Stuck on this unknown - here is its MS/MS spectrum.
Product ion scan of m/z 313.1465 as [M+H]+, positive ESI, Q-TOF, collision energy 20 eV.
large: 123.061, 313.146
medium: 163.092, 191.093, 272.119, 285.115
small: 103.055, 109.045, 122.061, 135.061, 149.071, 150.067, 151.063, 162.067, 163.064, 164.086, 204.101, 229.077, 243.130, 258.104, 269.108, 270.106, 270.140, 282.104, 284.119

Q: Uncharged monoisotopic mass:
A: 312.1386
Q: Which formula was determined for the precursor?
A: C17H18FN4O+
Q: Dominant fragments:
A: 285.115 C15H14FN4O+; 163.092 C11H12F+; 123.061 C8H8F+
Q: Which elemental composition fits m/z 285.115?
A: C15H14FN4O+
Q: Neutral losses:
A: C2H4 (ethylene) to 285.115
Q: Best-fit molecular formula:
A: C17H17FN4O
Q: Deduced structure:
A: Cc1noc2ncnc(N(CCc3cccc(F)c3)C3CC3)c12
Q: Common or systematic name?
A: N-cyclopropyl-N-[2-(3-fluorophenyl)ethyl]-3-methyl-[1,2]oxazolo[5,4-d]pyrimidin-4-amine
